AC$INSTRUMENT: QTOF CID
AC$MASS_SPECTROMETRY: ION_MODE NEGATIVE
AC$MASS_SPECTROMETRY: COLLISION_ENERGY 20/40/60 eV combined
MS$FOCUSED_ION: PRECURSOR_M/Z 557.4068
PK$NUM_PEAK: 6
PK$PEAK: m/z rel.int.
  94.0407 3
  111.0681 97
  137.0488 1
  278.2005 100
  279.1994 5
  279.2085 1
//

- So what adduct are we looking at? [2M-H]-
- Neutral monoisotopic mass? 279.2059
- Composition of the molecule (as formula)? C14H25N5O
- Elemental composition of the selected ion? C28H49N10O2-
- What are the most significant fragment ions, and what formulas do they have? 278.2005 C14H24N5O-, 111.0681 C4H7N4-, 94.0407 C4H4N3-
- Functional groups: urea
- Please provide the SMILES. C(C)(NC(=O)NC(C)CCC1CCCC1)c1nc[nH]n1
- What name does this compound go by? 3-(4-cyclopentylbutan-2-yl)-1-[1-(1H-1,2,4-triazol-3-yl)ethyl]urea
